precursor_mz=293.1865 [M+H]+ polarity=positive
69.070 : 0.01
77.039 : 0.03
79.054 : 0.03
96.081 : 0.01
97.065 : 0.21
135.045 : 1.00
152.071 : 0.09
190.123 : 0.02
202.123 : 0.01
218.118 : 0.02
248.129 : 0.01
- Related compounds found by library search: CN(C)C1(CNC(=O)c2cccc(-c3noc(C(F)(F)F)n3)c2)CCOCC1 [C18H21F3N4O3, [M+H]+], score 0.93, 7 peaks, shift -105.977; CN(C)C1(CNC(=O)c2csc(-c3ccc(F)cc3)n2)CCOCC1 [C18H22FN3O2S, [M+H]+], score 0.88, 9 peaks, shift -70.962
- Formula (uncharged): C16H24N2O3
- Major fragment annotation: 152.071 C8H10NO2+; 135.045 C8H7O2+; 97.065 C6H9O+
- RDB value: 6
- Structure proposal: C1(CNC(=O)c2occ3c2CCC3)(N(C)C)CCOCC1
- MS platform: Bruker timsTOF Pro 2
- Collision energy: 40 eV
- CCS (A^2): 171.5
